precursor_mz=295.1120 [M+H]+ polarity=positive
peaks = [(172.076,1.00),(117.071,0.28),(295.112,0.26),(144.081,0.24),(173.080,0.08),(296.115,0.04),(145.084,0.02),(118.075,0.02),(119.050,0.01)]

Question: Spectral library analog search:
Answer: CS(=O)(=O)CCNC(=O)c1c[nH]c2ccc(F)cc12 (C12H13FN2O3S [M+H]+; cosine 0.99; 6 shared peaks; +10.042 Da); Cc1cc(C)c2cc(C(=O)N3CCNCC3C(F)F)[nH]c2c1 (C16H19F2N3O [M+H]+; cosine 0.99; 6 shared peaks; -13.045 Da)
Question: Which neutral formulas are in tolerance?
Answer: C19H15FO2 (-3.0 ppm), C14H18N2O3S (+3.1 ppm), C13H21Cl2FN2 (-6.3 ppm), C9H16F2N6OS (-9.2 ppm); 38 CHNOPSFCl formulas within 10 ppm
Question: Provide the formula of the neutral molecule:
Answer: C14H18N2O3S
Question: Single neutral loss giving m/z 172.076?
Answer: C3H9NO2S
Question: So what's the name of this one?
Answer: N-{[2-(4-methylphenyl)-1,3-oxazol-4-yl]methyl}propane-1-sulfonamide
Question: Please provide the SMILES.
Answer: CCCS(=O)(=O)NCc1coc(-c2ccc(C)cc2)n1
Question: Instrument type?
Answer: Bruker timsTOF Pro 2
Question: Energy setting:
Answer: 20 eV
Question: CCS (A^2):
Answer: 167.6
